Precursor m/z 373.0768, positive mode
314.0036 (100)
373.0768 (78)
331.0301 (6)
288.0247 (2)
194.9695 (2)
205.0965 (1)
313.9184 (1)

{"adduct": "[M+H]+", "candidate_formulas": "C10H13FN10OS2 (-1.1 ppm), C19H17ClN2O2S (-1.1 ppm), C20H9F5N2 (+2.5 ppm); 84 CHNOPSFCl formulas within 5 ppm", "formula": "C19H17ClN2O2S", "groups": "amide, benzene ring, thiophene, aryl chloride", "smiles": "CC(C)NC(=O)c1cccc(NC(=O)c2sc3ccccc3c2Cl)c1", "instrument": "Orbitrap ID-X", "collision_energy": "NCE 20%"}
